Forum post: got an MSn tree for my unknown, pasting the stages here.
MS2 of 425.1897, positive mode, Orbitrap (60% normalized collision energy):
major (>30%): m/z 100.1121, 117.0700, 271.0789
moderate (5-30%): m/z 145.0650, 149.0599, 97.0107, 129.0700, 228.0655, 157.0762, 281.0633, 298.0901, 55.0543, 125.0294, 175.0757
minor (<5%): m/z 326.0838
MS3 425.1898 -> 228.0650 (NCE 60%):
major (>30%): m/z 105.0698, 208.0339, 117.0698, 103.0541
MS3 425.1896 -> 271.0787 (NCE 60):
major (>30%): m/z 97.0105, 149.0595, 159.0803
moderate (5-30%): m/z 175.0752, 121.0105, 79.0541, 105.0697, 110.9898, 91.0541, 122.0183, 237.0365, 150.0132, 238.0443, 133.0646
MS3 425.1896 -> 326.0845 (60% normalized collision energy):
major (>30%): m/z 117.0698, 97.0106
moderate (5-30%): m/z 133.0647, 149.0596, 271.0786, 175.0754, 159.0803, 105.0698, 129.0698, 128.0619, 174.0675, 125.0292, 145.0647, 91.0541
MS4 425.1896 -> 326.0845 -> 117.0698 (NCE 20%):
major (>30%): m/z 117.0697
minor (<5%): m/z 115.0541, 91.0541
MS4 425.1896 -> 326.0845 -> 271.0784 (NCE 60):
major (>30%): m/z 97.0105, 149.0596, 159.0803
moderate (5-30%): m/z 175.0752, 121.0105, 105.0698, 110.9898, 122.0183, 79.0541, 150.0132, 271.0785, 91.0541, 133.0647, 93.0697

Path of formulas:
C24H29N2O3S+ -(C11H19NS)-> C13H10NO3+
C24H29N2O3S+ -(C6H13N)-> C18H16NO3S+ -(C9H7NO3S)-> C9H9+
C24H29N2O3S+ -(C6H13N)-> C18H16NO3S+ -(C2HNO)-> C16H15O2S+
- Selected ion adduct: [M+H]+
- What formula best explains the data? C24H28N2O3S
- Putative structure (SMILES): Cc1cc(C)c2c(=O)cc(C(=O)NCC(c3cccs3)N3CCCCCC3)oc2c1
